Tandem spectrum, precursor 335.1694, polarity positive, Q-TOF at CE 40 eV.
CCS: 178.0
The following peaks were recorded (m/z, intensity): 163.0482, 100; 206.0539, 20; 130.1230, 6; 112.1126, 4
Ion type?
[M+H]+
Neutral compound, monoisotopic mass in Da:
334.1617
What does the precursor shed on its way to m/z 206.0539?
C7H15NO
Formula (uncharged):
C14H21F3N4O2
Unsaturation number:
5
Structural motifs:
urea, morpholine, imidazole, trifluoromethyl
Can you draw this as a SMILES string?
CC1CN(C(=O)NCc2nccn2CC(F)(F)F)CC(C)(C)O1
